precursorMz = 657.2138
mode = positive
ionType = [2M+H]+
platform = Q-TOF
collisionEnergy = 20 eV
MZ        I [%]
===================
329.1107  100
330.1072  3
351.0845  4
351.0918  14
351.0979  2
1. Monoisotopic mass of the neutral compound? 328.1035
2. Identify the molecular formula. C15H15F3N2O3
3. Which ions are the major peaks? 329.1107 C15H16F3N2O3+
